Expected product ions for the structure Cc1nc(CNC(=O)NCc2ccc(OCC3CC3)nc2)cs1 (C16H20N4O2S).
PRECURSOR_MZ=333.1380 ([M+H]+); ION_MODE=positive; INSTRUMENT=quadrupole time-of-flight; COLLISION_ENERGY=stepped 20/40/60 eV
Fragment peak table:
{"ions": [[112.0222, 100], [129.0487, 72], [108.0450, 39], [162.0917, 32], [279.0921, 15], [70.9958, 12], [172.0544, 11], [80.0501, 7], [155.0280, 6], [151.0508, 4], [125.0716, 3], [205.0981, 2]]}
